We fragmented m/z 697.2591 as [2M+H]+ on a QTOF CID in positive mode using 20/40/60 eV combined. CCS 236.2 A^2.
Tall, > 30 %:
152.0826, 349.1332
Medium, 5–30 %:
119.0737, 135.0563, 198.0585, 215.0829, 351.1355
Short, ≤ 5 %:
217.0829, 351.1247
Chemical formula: C16H20N4O3S
Precursor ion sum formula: C32H41N8O6S2+
Equivalents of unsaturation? 9
Groups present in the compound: aniline nitrogen, sulfonamide, urea, benzene ring, pyridine
Structure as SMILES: CC(NC(=O)NCc1cccnc1)c1ccccc1NS(C)(=O)=O
